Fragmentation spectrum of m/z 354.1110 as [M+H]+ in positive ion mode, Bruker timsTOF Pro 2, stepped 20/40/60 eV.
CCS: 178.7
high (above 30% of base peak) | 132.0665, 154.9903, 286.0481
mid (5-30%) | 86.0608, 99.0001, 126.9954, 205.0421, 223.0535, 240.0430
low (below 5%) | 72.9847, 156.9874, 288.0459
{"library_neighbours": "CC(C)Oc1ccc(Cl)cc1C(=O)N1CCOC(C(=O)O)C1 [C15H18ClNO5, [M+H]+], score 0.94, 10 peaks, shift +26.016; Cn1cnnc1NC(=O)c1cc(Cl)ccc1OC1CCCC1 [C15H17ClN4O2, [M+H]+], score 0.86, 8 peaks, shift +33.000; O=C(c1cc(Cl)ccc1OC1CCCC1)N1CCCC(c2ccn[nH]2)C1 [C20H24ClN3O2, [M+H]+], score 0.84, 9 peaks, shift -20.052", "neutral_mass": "353.1030", "formula": "C17H20ClNO5", "fragments": "286.0481 C12H13ClNO5+, 154.9903 C7H4ClO2+, 132.0665 C5H10NO3+, 126.9954 C6H4ClO+, 86.0608 C4H8NO+", "rdbe": "8", "smiles": "O=C(O)C1CN(C(=O)c2cc(Cl)ccc2OC2CCCC2)CCO1"}
